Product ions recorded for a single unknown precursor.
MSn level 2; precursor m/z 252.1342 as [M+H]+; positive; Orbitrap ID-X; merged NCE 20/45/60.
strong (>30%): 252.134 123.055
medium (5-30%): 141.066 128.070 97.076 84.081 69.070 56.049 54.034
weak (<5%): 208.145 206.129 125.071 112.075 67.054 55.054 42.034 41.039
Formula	C12H17N3O3
Smiles	Cc1cc(C(=O)N2CCCCC2C(=O)O)n(C)n1
